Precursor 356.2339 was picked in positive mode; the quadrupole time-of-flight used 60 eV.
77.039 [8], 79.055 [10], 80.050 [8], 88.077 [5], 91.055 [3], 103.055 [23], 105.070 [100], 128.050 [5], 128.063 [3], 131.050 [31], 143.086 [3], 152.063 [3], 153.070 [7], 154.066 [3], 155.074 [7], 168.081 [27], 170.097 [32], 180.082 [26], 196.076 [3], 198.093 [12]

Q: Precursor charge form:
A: [M+H]+
Q: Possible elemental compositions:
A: C21H29N3O2 (+1.8 ppm), C13H33N5O4S (+3.7 ppm), C14H26FN9O (+6.2 ppm), C18H33N3O2S (-7.7 ppm), C13H30FN5O5 (+9.9 ppm); 32 CHNOPSFCl formulas within 10 ppm
Q: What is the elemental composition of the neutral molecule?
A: C21H29N3O2
Q: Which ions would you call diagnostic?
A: 77.039 = phenyl
Q: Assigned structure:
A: N1(C(C)(C)CNC(=O)c2cccn2CCc2ccccc2)CCOCC1
